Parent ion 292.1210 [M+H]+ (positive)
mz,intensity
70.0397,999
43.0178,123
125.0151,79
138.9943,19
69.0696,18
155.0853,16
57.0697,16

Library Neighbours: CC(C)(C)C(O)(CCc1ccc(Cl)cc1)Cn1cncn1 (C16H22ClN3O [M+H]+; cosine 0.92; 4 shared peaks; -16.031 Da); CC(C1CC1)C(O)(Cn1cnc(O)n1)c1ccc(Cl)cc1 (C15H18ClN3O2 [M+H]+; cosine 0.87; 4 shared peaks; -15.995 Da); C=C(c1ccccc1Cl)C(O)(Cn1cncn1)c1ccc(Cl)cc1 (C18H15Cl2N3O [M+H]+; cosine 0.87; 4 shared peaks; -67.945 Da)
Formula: C15H18ClN3O
Class: Cinnamyl alcohols
Smiles: CC(C)(C)C(O)C(=Cc1ccc(Cl)cc1)n1cncn1
Name: Uniconazole
Instrument: Orbitrap ID-X
Collision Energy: NCE 60
